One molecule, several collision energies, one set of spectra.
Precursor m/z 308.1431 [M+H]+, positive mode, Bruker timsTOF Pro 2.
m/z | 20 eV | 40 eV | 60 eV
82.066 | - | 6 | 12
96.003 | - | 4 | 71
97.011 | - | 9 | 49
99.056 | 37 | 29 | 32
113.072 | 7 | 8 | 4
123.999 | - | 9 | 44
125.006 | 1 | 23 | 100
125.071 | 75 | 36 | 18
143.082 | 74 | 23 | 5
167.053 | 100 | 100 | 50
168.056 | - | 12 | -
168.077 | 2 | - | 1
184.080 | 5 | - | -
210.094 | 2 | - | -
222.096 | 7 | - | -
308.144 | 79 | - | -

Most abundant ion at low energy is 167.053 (C9H11OS+); at high energy it is 125.006 (C6H5OS+).
formula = C15H21N3O2S
smiles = CC(C)Cc1ccc(C(=O)N2CC(N3CCNC3=O)C2)s1
